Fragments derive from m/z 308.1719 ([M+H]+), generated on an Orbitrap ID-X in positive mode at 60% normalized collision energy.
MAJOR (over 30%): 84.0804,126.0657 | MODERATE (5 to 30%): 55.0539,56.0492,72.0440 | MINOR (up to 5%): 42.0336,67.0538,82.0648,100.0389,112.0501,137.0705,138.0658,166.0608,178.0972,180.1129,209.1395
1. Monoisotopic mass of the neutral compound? 307.1644
2. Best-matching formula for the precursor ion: C14H22N5O3+
3. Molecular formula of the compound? C14H21N5O3
4. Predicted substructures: amide, methoxy, aniline nitrogen, piperidine
5. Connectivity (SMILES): COc1nccnc1NC1CCN(C(=O)CNC(C)=O)CC1
6. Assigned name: N-(2-{4-[(3-METHOXYPYRAZIN-2-YL)AMINO]PIPERIDIN-1-YL}-2-OXOETHYL)ACETAMIDE
